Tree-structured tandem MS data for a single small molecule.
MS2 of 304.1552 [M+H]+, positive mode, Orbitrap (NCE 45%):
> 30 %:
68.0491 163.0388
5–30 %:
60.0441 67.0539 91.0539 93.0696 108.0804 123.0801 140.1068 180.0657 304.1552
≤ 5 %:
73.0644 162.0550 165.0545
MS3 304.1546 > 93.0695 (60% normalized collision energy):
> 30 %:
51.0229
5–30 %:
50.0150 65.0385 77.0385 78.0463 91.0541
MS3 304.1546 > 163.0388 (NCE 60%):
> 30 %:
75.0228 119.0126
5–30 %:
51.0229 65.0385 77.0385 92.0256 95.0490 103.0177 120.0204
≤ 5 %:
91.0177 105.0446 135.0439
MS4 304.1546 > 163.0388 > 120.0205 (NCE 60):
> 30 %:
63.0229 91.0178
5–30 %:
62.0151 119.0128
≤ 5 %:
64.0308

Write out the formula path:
C17H22NO4+ -(C10H13NO4)-> C7H9+
C17H22NO4+ -(C8H15NO)-> C9H7O3+ -(C2H3O)-> C7H4O2+
- What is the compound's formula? C17H21NO4
- Identify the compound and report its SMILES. COC(=O)c1ccc(C(=O)N2C3CCC2CC(OC)C3)cc1
